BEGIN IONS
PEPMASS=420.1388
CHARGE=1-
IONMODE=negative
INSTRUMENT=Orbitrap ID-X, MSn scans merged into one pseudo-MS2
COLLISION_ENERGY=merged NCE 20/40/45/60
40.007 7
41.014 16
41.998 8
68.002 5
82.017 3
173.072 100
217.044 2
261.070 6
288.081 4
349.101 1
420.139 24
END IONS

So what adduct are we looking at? [M-H]-. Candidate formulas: C23H23N3O3S (+0.2 ppm), C23H21ClFN5 (-2.1 ppm), C20H24FN3O4S (-2.6 ppm), C20H30ClF2NS2 (-3.7 ppm), C16H27ClF3NO6 (-4.3 ppm); 87 CHNOPSFCl formulas within 5 ppm. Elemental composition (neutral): C23H23N3O3S. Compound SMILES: CCN1C(=O)COc2ccc(-c3nc(NC(=O)CCc4ccccc4)sc3C)cc21.
